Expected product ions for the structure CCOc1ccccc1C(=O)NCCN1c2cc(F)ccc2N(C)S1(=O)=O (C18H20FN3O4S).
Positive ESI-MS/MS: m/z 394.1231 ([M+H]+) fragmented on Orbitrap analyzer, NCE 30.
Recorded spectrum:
Intense [over 30%] | 121.065; 149.060
Moderate [5 to 30%] | 165.082
Faint [up to 5%] | 131.049
